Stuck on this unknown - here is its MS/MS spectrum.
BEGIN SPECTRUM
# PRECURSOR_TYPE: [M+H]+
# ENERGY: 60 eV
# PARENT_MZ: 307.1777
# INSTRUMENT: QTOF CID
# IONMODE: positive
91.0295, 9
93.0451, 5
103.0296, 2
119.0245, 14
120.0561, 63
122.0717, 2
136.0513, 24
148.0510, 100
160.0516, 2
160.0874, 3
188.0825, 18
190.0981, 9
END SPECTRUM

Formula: C15H22N4O3
Smiles: O=C(Nc1cccnc1N1CCCC1)N1CC(O)CC1CO
